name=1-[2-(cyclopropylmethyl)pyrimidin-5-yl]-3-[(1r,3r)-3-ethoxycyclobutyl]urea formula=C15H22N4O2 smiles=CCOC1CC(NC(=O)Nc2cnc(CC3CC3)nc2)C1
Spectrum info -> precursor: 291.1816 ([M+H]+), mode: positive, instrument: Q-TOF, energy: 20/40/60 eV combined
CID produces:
176.0826/100 <C9H10N3O+>; 108.0559/29 <C5H6N3+>; 291.1823/25 <C15H23N4O2+>; 150.1032/15 <C8H12N3+>; 148.0512/15 <C7H6N3O+>; 135.0429/11; 134.0353/11 <C6H4N3O+>; 81.0448/8 <C4H5N2+>; 160.0509/5 <C8H6N3O+>
Collision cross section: 180.8
